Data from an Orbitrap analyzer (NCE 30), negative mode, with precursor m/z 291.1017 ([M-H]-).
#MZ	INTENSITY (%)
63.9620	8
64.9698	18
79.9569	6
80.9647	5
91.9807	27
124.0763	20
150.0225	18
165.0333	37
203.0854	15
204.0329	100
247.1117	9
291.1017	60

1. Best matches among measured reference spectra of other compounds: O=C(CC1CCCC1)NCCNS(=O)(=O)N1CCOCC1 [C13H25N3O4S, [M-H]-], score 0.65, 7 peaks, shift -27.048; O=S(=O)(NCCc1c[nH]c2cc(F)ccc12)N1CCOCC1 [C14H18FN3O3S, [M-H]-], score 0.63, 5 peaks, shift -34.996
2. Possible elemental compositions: C11H20N2O5S (-1.1 ppm), C7H16F4N6S (-1.2 ppm), C12H13FN6O2 (+2.0 ppm), C19H16O3 (-3.3 ppm), C12H21O6P (+4.8 ppm); 20 CHNOPSFCl formulas within 5 ppm
3. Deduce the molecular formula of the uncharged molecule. C11H20N2O5S
4. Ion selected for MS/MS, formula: C11H19N2O5S-
5. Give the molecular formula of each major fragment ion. 204.0329 C7H10NO4S-; 165.0333 C4H9N2O3S-; 124.0763 C7H10NO-; 91.9807 CH2NO2S-; 64.9698 HO2S-
6. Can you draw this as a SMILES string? O=C(O)CCC1CCN(S(=O)(=O)N2CCOCC2)C1
